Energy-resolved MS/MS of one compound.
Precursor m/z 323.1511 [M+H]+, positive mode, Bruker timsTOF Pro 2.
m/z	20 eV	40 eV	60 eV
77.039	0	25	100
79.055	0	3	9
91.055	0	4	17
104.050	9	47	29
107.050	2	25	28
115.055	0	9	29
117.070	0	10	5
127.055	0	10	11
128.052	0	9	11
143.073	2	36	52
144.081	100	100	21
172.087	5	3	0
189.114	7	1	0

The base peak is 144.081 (C10H10N+) when the collision energy is low and 77.039 (C6H5+) when it is high.
Annotate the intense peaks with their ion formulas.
144.081 C10H10N+, 143.073 C10H9N+, 128.052 C9H6N+, 107.050 C7H7O+, 104.050 C7H6N+, 91.055 C7H7+, 77.039 C6H5+
Elemental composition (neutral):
C18H18N4O2
Structure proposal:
CC(NC(=O)Cc1ccccc1O)c1cn(-c2ccccc2)nn1
